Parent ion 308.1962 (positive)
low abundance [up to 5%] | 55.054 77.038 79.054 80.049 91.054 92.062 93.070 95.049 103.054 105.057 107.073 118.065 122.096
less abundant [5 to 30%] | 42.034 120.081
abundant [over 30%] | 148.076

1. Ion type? [M+H]+
2. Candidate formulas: C10H26N7O2P (+1.2 ppm), C16H25N3O3 (-2.2 ppm), C16H28ClF2N (+3.5 ppm), C9H25N9OS (-4.4 ppm); 7 CHNOPSFCl formulas within 5 ppm
3. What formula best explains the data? C16H25N3O3
4. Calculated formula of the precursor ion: C16H26N3O3+
5. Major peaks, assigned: 148.076 C9H10NO+, 120.081 C8H10N+, 42.034 C2H4N+
6. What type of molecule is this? Benzenoids > Benzene and substituted derivatives > Benzoic acids and derivatives
7. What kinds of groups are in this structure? amide; aniline nitrogen; benzene ring
8. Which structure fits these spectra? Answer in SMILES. CN(C)c1ccc(C(=O)NCCCCCCC(=O)NO)cc1
9. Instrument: Orbitrap ID-X
10. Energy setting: NCE 60%
